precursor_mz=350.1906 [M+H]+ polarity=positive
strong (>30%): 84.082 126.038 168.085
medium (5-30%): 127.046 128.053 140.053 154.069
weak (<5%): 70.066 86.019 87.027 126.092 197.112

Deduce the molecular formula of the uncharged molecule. C18H27N3O2S. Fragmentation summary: 197.112 C10H17N2S+, 168.085 C9H14NS+, 154.069 C8H12NS+, 140.053 C7H10NS+, 128.053 C6H10NS+, 127.046 C6H9NS+, 126.038 C6H8NS+, 84.082 C5H10N+. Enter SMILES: CC(=O)NC1(C(=O)N2CCCC(c3nc(C)c(C)s3)C2)CCCC1. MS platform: Bruker timsTOF Pro 2. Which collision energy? 60 eV. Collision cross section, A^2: 176.4.
